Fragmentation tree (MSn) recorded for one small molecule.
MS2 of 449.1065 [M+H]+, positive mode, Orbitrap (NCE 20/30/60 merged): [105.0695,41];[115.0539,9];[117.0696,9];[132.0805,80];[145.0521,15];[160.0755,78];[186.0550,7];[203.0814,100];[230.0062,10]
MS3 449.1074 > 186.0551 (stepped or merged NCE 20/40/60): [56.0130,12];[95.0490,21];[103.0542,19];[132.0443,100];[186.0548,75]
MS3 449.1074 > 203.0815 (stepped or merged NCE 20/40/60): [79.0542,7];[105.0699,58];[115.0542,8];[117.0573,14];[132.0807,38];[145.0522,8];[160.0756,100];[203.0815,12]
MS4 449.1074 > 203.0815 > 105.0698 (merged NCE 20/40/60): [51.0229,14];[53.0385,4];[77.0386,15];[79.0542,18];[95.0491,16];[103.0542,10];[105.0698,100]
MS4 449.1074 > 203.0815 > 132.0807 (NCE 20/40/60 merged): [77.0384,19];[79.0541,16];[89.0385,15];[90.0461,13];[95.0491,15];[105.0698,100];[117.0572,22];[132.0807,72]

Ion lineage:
C20H16F3N4O5+ -(C9H8F3N3O3)-> C11H8NO2+
C20H16F3N4O5+ -(C9H5F3N2O3)-> C11H11N2O2+ -(C3H2N2O2)-> C8H9+
C20H16F3N4O5+ -(C9H5F3N2O3)-> C11H11N2O2+ -(C2HNO2)-> C9H10N+
Formula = C20H15F3N4O5
Smiles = CC1(c2ccc(CNC(=O)c3cc4c(C(F)(F)F)cc(=O)[nH]c4o3)cc2)NC(=O)NC1=O
